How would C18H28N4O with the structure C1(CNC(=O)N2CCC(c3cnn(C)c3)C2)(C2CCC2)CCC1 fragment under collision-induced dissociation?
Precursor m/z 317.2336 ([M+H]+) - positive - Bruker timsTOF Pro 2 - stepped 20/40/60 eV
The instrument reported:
67.054 4 C5H7+
77.038 4 C6H5+
79.054 10 C6H7+
81.070 18 C6H9+
93.057 4 C6H7N+
94.065 9 C6H8N+
95.061 18 C5H7N2+
108.081 5 C7H10N+
120.068 3 C7H8N2+
123.092 39 C7H11N2+
133.076 6 C8H9N2+
135.092 57 C8H11N2+
152.119 44 C8H14N3+
178.098 48 C9H12N3O+
195.124 18 C9H15N4O+
317.234 100 C18H29N4O+
